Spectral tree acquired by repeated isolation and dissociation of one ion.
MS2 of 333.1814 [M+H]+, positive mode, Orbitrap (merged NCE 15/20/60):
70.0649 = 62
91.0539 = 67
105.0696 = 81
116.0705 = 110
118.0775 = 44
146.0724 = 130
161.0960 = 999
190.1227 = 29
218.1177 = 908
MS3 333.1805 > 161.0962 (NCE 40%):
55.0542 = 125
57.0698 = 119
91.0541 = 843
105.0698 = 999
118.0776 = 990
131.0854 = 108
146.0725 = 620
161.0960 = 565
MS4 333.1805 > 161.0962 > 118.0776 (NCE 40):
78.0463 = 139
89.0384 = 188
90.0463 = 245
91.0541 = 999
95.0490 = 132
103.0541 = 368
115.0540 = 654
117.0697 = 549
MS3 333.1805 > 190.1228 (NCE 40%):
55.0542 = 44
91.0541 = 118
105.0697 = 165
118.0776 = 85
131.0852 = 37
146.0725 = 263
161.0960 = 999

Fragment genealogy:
C18H25N2O4+ -(C7H12N2O3)-> C11H13O+ -(C2H3O)-> C9H10+
C18H25N2O4+ -(C6H9NO3)-> C12H16NO+
Q: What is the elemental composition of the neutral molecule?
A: C18H24N2O4
Q: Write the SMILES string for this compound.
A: c1cc(C(C)(C)C)ccc1C(=O)NCC(=O)NC(C(=O)O)C1CC1
